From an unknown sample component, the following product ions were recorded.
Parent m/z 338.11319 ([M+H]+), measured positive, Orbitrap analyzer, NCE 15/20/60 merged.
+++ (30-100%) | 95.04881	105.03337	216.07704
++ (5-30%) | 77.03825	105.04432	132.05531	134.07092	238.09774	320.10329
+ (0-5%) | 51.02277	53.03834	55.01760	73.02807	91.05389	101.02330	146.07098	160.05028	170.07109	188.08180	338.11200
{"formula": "C18H15N3O4", "smiles": "O=C(O)CCC(=O)Nc1ccc2c(cnn2C(=O)c2ccccc2)c1"}
